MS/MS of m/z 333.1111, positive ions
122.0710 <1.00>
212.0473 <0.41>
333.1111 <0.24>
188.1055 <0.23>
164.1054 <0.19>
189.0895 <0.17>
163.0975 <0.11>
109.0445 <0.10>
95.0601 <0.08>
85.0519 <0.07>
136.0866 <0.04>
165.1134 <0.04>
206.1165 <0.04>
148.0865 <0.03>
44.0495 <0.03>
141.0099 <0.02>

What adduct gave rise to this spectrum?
[M+H]+
Monoisotopic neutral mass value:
332.1040
Formulas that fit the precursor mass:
C16H17ClN4O2 (-0.5 ppm), C9H17ClN10S (-2.6 ppm), C14H21FN2O2S2 (+2.9 ppm); 40 CHNOPSFCl formulas within 5 ppm
Best-fit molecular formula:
C16H17ClN4O2
Annotate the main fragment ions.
212.0473 C10H11ClNO2+, 188.1055 C10H12N4+, 164.1054 C8H12N4+, 163.0975 C8H11N4+, 122.0710 C6H8N3+
Q: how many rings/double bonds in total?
10
Top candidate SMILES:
c1(Cl)ccc(OCC(=O)NCCn2ccn3nc(C)cc23)cc1
Which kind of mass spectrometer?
Orbitrap ID-X
Collision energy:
NCE 30
